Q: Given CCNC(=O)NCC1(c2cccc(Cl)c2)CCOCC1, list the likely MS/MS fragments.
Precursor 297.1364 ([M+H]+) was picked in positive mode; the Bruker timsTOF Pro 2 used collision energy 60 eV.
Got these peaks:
strong (>30%): 125.0156 [C7H6Cl+] 128.0623 [C10H8+]
medium (5-30%): 89.0385 [C7H5+] 98.9997 103.0541 [C8H7+] 115.0545 [C9H7+] 127.0544 [C10H7+] 129.0697 [C10H9+] 130.0769 [C10H10+] 141.0703 [C11H9+] 149.0160 [C9H6Cl+]
weak (<5%): 90.0459 [C7H6+]
CCS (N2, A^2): 168.2
